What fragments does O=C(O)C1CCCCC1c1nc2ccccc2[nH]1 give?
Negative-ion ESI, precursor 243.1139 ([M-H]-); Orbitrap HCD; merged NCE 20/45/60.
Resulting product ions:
117.0456:5[C7H5N2-] 130.0534:15[C8H6N2-] 131.0612:20[C8H7N2-] 143.0613:5[C9H7N2-] 156.0689:8[C10H8N2-] 169.0769:6[C11H9N2-] 175.0507:13 197.1082:9[C13H13N2-] 199.1237:88[C13H15N2-] 225.1029:4[C14H13N2O-] 243.1131:100[C14H15N2O2-]
